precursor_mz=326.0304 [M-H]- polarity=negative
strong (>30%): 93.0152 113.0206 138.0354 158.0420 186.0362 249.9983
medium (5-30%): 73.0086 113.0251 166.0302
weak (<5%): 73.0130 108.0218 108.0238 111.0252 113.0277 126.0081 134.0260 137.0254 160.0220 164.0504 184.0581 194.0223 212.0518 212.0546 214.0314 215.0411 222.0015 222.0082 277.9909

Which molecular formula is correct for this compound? C14H11F2NO4S. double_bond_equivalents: 9. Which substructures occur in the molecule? aniline nitrogen, sulfonamide, benzene ring, aryl fluoride. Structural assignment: O=S(=O)(Nc1ccc2c(c1)OCCO2)c1c(F)cccc1F. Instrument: Bruker timsTOF Pro 2. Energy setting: 60 eV. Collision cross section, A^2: 168.7.
